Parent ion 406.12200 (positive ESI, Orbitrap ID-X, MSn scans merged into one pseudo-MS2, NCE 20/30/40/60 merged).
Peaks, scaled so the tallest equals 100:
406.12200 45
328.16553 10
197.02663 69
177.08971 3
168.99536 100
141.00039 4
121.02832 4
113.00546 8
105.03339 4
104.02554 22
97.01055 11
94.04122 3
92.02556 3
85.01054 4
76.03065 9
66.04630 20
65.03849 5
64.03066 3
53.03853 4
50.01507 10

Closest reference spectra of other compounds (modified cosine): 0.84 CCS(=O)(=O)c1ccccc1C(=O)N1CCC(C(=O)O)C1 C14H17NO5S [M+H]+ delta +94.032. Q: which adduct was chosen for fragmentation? [M+H]+. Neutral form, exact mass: 405.1147. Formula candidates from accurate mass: C22H19N3O3S (0.0 ppm), C11H24FN5O6S2 (-1.2 ppm), C14H18ClF6N5 (-1.9 ppm), C15H23ClF3NO6 (-4.6 ppm); 85 CHNOPSFCl formulas within 5 ppm. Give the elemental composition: C22H19N3O3S. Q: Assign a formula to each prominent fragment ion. 197.02663 C9H9O3S+; 168.99536 C7H5O3S+; 104.02554 C7H4O+; 97.01055 C5H5S+; 76.03065 C6H4+. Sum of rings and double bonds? 15. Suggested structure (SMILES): c1ccc(S(=O)(=O)CC)c(C(=O)Nc2ccccc2-c2nc3ccccc3[nH]2)c1.
